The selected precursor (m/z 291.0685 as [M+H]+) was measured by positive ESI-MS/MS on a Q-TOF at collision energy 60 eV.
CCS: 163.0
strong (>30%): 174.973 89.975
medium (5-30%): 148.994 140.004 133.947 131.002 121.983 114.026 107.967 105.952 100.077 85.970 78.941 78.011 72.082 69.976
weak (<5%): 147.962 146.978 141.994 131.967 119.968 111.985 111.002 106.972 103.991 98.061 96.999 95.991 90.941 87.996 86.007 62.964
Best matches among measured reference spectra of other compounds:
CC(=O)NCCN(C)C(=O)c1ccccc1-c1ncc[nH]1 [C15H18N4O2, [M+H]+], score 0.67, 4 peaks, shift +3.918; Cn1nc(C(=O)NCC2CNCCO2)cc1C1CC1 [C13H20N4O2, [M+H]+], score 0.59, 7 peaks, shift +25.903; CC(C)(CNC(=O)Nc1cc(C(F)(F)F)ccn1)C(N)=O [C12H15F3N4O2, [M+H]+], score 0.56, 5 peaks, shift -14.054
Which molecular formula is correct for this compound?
C10H15ClN4O2S
Ion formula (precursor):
C10H16ClN4O2S+
MS2 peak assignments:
174.973 C5H4ClN2OS+; 148.994 C4H6ClN2S+; 72.082 C4H10N+
RDB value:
5
2D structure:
c1(C)nsc(NC(=O)NCC(C)(C)C(N)=O)c1Cl
